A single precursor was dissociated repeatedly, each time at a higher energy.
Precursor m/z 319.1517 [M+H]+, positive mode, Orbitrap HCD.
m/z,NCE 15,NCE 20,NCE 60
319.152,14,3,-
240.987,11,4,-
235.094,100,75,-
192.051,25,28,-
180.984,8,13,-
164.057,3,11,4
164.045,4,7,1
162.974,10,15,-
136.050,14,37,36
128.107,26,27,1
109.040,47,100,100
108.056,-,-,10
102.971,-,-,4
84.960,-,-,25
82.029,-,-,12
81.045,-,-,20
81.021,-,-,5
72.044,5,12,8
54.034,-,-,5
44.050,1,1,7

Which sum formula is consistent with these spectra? C14H18N6O3. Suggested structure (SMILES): Cn1ncc2c(=O)n(CC(=O)N3CCOCC3C3CC3)nnc21.
